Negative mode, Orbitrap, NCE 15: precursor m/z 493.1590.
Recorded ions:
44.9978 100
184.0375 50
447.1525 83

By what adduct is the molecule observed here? [M+HCOO]-. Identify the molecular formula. C23H23F3N2O4. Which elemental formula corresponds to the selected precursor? C24H24F3N2O6-. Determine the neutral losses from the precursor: CH2O2 (formic acid from the adduct) to 447.1525. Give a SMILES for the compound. c1(C(F)(F)F)cc2ccccc2n1CCNC(=O)C=Cc1cc(OC)c(OC)c(OC)c1. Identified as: TG6-10-1.
